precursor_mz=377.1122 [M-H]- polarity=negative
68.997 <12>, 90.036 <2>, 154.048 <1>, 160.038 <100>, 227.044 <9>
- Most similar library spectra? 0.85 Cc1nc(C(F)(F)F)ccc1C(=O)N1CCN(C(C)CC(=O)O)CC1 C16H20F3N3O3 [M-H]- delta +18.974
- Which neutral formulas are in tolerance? C19H17F3N2O3 (+0.9 ppm), C12H14F4N8O2 (+5.0 ppm), C17H14F4N6 (-5.6 ppm), C17H17ClF2N6 (+6.2 ppm); 140 CHNOPSFCl formulas within 10 ppm
- Top-ranked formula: C19H17F3N2O3
- Identify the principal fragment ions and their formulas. 227.044 C10H6F3N2O-; 160.038 C7H5F3N-; 68.997 C3HO2-
- Canonical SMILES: Cc1nc(C(F)(F)F)ccc1C(=O)N1C(C(=O)O)CCC1c1ccccc1
- Which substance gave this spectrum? (5S)-1-[2-methyl-6-(trifluoromethyl)pyridine-3-carbonyl]-5-phenylpyrrolidine-2-carboxylic acid
- Instrument: Bruker timsTOF Pro 2
- CE: 60 eV
- Collision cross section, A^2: 185.9
